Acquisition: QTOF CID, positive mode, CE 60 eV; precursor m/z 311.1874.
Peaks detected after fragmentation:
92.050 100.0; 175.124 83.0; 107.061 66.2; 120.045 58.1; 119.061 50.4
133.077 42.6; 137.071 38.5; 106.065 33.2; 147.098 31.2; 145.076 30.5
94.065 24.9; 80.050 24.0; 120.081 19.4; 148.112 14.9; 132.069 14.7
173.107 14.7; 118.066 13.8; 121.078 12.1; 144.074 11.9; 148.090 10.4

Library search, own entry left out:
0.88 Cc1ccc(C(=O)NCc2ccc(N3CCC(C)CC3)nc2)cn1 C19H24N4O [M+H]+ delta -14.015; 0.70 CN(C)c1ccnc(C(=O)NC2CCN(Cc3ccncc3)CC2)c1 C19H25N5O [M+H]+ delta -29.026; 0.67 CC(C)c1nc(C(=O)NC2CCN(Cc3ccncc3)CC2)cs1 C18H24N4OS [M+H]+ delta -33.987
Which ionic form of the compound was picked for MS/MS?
[M+H]+
Monoisotopic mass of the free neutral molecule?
310.1794
Formulas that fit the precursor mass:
C18H22N4O (+2.5 ppm), C14H27FO6 (+3.1 ppm), C15H26N4OS (-8.4 ppm); 23 CHNOPSFCl formulas within 10 ppm
Proposed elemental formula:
C18H22N4O
What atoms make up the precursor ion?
C18H23N4O+
Please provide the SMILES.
Cc1ccc(C(=O)NCc2ccc(N3CCCCC3)nc2)cn1
